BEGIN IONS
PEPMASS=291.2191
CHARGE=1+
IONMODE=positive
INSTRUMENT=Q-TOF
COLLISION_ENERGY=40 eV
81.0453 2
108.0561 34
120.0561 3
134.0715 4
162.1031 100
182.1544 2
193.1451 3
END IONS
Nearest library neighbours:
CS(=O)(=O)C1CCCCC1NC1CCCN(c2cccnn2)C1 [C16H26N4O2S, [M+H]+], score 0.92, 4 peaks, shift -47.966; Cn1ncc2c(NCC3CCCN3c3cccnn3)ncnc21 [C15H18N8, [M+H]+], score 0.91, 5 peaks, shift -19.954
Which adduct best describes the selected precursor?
[M+H]+
What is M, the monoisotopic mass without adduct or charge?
290.2107
Formulas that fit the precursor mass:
C14H31N2O2P (-1.7 ppm), C16H26N4O (+4.0 ppm), C13H30N4OS (-7.6 ppm); 8 CHNOPSFCl formulas within 10 ppm
Candidate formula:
C16H26N4O
Which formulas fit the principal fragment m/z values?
162.1031 C9H12N3+; 134.0715 C7H8N3+; 108.0561 C5H6N3+
Structural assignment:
CCC(C)CC(=O)N(C)CC1CCCN1c1cccnn1
Record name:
N,3-dimethyl-N-{[1-(pyridazin-3-yl)pyrrolidin-2-yl]methyl}pentanamide
